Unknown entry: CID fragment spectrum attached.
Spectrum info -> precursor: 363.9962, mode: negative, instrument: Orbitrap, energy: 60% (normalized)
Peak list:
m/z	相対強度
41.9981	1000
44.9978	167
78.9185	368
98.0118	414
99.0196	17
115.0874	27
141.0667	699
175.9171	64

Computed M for [M+HCOO]-: 363.9962 - 44.9982 = 318.9980
Allowing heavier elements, C10H14BrN3O2S fits at -3.2 ppm (RDBE 5).
Key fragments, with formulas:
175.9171 C4H3BrNS-, loss of C7H12N2O4
141.0667 C6H9N2O2-, loss of C5H6BrNO2S
98.0118 C3H2N2O2-, loss of C8H13BrNO2S
78.9185 Br-, loss of C11H15N3O4S; bromide
41.9981 CNO-, loss of C10H15BrN2O3S; cyanate
Proposed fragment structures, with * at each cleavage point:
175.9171 *Nc1cscc1Br
141.0667 *C(=O)NC(C(N)=O)C(C)C
98.0118 *C(=O)NC(*)C(N)=O
Structure: CC(C)C(NC(=O)Nc1cscc1Br)C(N)=O (C10H14BrN3O2S).
Stereochemical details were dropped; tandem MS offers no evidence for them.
